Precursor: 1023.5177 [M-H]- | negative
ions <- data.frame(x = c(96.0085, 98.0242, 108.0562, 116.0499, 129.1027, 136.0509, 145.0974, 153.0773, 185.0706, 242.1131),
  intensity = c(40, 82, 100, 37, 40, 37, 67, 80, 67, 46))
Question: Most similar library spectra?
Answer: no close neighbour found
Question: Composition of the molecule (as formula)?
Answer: C50H68N14O10
Question: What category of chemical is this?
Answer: Organic acids and derivatives > Carboxylic acids and derivatives > Amino acids, peptides, and analogues
Question: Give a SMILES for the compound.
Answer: CCCCC(NC(C)=O)C(=O)NC1CC(=O)NCCCCC(C(=O)O)NC(=O)C(Cc2c[nH]c3ccccc23)NC(=O)C(CCCN=C(N)N)NC(=O)C(Cc2ccccc2)NC(=O)C(Cc2cnc[nH]2)NC1=O
Question: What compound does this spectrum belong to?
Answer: Bremelanotide
Question: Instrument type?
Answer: Orbitrap ID-X
Question: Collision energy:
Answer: NCE 60%
